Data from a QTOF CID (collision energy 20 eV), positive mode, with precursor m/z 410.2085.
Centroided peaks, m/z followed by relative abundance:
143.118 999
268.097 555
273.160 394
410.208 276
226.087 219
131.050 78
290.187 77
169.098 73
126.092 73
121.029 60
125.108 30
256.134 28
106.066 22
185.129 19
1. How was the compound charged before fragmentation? [M+H]+
2. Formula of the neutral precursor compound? C23H27N3O4
3. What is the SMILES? NC(=O)CC1CCCN(C(=O)CC(NC(=O)c2ccc(O)cc2)c2ccccc2)C1
